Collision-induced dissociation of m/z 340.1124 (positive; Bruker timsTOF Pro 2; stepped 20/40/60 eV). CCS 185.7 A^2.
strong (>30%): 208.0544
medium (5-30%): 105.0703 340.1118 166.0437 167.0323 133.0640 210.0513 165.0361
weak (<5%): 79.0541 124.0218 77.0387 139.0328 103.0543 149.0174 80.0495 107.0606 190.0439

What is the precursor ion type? [M+H]+
Candidate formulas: C18H17N3O2S (+2.9 ppm), C13H23FNO4PS (-5.4 ppm), C20H18ClNO2 (+7.4 ppm), C11H14FN9OS (+7.4 ppm); 75 CHNOPSFCl formulas within 10 ppm
Deduce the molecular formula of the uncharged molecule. C18H17N3O2S
Identify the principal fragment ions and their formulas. 208.0544 C9H10N3OS+; 166.0437 C7H8N3S+; 133.0640 C9H9O+; 105.0703 C8H9+; 79.0541 C6H7+
Rings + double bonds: 12
Which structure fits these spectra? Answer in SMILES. CC(=O)Nc1ccc2nc(NC(=O)Cc3ccc(C)cc3)sc2c1
